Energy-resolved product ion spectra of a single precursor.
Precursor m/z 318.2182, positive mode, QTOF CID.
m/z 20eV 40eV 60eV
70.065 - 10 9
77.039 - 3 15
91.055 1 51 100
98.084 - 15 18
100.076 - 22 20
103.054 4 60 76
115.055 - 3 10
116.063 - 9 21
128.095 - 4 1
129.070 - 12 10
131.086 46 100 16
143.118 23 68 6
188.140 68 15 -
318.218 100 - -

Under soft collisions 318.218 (C18H28N3O2+) leads; under hard collisions 91.055 (C7H7+) leads.
1. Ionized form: [M+H]+
2. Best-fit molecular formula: C18H27N3O2
3. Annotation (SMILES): O=C(CN1CCN(CCO)CC1)NC1(c2ccccc2)CCC1
